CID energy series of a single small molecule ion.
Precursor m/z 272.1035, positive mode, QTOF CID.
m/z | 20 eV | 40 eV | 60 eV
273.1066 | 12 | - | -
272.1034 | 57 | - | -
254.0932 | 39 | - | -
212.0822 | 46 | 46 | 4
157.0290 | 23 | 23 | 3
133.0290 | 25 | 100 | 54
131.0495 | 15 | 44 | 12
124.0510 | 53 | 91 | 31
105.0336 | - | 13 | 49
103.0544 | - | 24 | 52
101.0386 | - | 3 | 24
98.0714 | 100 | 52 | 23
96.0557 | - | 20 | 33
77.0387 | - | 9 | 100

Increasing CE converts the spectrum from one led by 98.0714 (C4H8N3+) to one led by 77.0387 (C6H5+).
Adduct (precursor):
[M+H]+
Can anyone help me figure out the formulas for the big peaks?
254.0932 C14H12N3O2+; 212.0822 C12H10N3O+; 157.0290 C10H5O2+; 133.0290 C8H5O2+; 131.0495 C9H7O+; 124.0510 C5H6N3O+; 105.0336 C7H5O+; 103.0544 C8H7+
Provide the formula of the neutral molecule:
C14H13N3O3
Report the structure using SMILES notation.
C(C(=O)Nc1ccn(C)n1)C1OC(=O)c2ccccc21
What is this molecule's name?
N-(1-methyl-1H-pyrazol-3-yl)-2-(3-oxo-1,3-dihydro-2-benzofuran-1-yl)acetamide
